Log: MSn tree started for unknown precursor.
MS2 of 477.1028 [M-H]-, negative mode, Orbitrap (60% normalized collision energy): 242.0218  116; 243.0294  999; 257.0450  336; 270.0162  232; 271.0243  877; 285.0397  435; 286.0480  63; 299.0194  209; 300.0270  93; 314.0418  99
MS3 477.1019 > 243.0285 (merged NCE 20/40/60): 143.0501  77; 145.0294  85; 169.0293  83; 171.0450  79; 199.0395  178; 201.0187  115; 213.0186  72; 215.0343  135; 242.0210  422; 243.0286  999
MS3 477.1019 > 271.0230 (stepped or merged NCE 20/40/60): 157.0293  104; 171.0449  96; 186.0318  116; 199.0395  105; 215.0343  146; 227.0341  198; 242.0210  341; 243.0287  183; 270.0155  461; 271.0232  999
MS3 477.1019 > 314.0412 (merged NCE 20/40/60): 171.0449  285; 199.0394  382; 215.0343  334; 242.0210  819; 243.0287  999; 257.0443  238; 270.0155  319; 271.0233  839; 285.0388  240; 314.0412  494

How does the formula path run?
C22H21O12- -(C8H14O6)-> C14H7O6-
C22H21O12- -(C6H11O5)-> C16H10O7-
1. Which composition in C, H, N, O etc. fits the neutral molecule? C22H22O12
2. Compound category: Flavonoids / Flavonoid glycosides
3. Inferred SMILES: COc1cc(-c2oc3cc(O)cc(O)c3c(=O)c2OC2OC(CO)C(O)C(O)C2O)ccc1O
4. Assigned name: isorhamnetin-3-O-glucoside
